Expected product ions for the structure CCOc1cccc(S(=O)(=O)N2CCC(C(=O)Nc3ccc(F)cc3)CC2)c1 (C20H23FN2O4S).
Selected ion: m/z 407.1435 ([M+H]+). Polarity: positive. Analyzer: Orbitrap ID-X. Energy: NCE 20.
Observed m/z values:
big peaks [30-100%]:
268.100 [C13H18NO3S+], 296.095 [C14H18NO4S+], 214.053 [C9H12NO3S+]
small peaks [0-5%]:
185.027 [C8H9O3S+], 126.055, 407.143 [C20H24FN2O4S+]
